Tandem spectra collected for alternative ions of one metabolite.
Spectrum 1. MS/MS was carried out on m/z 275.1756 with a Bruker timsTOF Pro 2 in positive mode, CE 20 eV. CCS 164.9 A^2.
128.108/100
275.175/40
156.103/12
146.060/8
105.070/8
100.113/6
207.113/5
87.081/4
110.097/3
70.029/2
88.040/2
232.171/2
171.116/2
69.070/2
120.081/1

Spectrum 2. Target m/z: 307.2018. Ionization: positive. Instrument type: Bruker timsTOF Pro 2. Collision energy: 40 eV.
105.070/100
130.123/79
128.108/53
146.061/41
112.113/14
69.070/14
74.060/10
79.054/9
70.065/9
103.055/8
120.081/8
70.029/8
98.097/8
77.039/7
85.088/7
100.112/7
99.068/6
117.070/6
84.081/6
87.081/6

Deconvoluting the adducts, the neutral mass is 306.1945 from 275.1756 as [M+H-CH3OH]+; 306.1945 from 307.2018 as [M+H]+.
Q: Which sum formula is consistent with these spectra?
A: C17H26N2O3
Q: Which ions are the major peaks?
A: from the [M+H-CH3OH]+ precursor, 156.103 C8H14NO2+, 146.060 C9H8NO+, 128.108 C7H14NO+, 105.070 C8H9+, 100.113 C6H14N+
Q: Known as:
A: 2-ethyl-N-{[3-(methoxymethyl)phenyl]methyl}-2-methylmorpholine-4-carboxamide
Q: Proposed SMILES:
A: CCC1(C)CN(C(=O)NCc2cccc(COC)c2)CCO1
